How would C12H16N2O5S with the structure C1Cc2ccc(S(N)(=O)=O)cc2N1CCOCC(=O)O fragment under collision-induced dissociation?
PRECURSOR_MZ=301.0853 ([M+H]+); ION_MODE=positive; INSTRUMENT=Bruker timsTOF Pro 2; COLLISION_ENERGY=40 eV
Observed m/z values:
moz=115.055 intensity=9
moz=117.057 intensity=12
moz=130.065 intensity=35
moz=131.073 intensity=50
moz=132.081 intensity=32
moz=143.073 intensity=13
moz=144.081 intensity=100
moz=145.089 intensity=90
moz=160.076 intensity=10
moz=162.092 intensity=25
moz=198.046 intensity=7
moz=225.069 intensity=49
Collision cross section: 168.8
